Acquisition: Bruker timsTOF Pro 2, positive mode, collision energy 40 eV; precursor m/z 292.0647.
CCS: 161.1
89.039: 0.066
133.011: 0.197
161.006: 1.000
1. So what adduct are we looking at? [M+H]+
2. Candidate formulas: C6H13Cl2F2N7 (-1.1 ppm), C9H8F3N5O3 (-1.7 ppm), C14H13NO4S (+3.1 ppm), C8H13ClF3N3O3 (-8.0 ppm), C9H11F2N5O2S (-9.4 ppm); 44 CHNOPSFCl formulas within 10 ppm
3. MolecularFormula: C14H13NO4S
4. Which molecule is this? 4-(1-benzothiophene-3-carbonyl)morpholine-2-carboxylic acid
5. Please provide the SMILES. C1COC(C(=O)O)CN1C(=O)c1csc2ccccc12
